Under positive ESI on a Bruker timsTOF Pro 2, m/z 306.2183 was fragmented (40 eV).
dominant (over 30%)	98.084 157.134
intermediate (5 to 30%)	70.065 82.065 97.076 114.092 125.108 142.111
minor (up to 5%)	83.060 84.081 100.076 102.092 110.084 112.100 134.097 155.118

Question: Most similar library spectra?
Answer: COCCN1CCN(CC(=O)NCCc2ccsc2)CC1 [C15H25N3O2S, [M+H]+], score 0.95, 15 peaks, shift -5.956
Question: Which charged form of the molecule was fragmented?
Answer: [M+H]+
Question: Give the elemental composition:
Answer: C17H27N3O2
Question: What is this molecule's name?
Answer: N-(2,3-dimethylphenyl)-2-[4-(2-methoxyethyl)piperazin-1-yl]acetamide
Question: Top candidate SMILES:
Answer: COCCN1CCN(CC(=O)Nc2cccc(C)c2C)CC1
